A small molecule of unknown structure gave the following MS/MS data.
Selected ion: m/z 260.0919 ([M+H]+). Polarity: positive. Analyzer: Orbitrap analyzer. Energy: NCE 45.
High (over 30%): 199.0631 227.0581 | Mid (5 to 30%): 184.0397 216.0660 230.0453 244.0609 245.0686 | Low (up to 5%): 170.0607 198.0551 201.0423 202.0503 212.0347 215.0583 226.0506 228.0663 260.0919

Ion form [M+H]+; neutral M computed as 260.0919 - 1.0073 = 259.0846.
Exam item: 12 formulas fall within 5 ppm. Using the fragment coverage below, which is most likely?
C6H15ClFN5O3 -0.5 ppm, 96%
C14H13NO4 +0.6 ppm, 98%
C12H15F2NOS +1.5 ppm, 75%
C9H14ClN5O2 +3.9 ppm, 14%
C8H14N5O3P +4.6 ppm, 39%
Formula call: C14H13NO4 | +0.6 ppm | RDBE 9
Can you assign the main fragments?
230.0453 C12H8NO4+, loss of C2H6
227.0581 C13H9NO3+, loss of CH5O
216.0660 C12H10NO3+, loss of C2H4O
199.0631 C12H9NO2+, loss of C2H5O2
184.0397 C11H6NO2+, loss of C3H8O2
So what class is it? Furanoquinolines
Which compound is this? Skimmianine, C14H13NO4, SMILES COc1ccc2c(OC)c3ccoc3nc2c1OC.
